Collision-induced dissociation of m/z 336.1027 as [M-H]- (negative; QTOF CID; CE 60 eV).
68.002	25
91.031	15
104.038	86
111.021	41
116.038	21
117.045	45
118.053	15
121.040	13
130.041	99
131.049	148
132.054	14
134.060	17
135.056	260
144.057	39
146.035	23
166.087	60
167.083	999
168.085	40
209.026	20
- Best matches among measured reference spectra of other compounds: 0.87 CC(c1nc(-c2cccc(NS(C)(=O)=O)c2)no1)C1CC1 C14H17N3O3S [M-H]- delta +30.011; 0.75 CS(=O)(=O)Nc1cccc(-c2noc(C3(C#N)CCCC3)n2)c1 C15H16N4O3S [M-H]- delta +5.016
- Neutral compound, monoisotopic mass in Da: 337.1096
- From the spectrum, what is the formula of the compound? C15H19N3O4S
- Compute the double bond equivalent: 8
- Report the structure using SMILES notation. COC(C)(c1nc(-c2cccc(NS(C)(=O)=O)c2)no1)C1CC1
